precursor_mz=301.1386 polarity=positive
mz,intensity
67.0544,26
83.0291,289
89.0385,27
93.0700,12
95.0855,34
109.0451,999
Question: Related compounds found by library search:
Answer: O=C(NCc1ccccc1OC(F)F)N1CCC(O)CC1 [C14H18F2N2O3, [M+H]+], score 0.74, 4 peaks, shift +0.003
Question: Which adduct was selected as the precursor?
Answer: [M+H]+
Question: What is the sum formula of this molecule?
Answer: C14H21FN2O2S
Question: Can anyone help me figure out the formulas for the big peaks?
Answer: 109.0451 C7H6F+, 95.0855 C7H11+
Question: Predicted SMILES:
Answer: C1CCC(NS(=O)(=O)Cc2cccc(F)c2)C(CN)C1
Question: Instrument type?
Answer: Bruker timsTOF Pro 2
Question: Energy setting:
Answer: 60 eV
Question: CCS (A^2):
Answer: 167.8
